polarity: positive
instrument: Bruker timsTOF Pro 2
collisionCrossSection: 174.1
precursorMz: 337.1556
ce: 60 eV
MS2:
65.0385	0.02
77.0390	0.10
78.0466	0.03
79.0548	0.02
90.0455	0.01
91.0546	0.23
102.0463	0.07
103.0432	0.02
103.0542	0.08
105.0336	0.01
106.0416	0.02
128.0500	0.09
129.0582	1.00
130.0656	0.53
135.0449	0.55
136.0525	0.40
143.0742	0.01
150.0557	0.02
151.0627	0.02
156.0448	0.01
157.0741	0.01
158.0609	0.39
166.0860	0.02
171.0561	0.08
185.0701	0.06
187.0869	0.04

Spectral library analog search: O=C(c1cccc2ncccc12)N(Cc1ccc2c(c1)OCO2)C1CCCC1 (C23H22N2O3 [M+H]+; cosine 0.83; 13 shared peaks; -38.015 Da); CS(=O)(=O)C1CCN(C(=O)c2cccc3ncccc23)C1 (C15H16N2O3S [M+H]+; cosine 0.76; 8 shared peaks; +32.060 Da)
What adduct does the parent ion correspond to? [M+H]+
Formula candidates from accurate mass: C20H20N2O3 (+2.8 ppm), C14H22F2N2O5 (-4.0 ppm), C16H26ClFO4 (-6.1 ppm), C11H23F3N2O6 (-7.4 ppm), C17H21F5O (-8.7 ppm); 52 CHNOPSFCl formulas within 10 ppm
Molecular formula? C20H20N2O3
List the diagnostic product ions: 91.0546 = benzyl/tropylium; 77.0390 = phenyl
Which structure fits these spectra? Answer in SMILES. COc1cccc(CN(C)C(=O)c2cccc3ncccc23)c1OC
